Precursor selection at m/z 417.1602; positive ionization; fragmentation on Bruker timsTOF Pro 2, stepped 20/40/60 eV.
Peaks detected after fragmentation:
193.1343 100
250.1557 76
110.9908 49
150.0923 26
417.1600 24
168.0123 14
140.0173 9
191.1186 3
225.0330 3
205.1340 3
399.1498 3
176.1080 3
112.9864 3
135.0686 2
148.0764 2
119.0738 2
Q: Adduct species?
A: [M+H]+
Q: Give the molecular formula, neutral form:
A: C20H24N4O4S
Q: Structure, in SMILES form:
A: C(=O)(NCC(=O)NCC(=O)N1CCN(c2cccc(OC)c2)CC1)c1cccs1
Q: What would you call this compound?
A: N-{2-[4-(3-methoxyphenyl)piperazin-1-yl]-2-oxoethyl}-2-[(thiophen-2-yl)formamido]acetamide
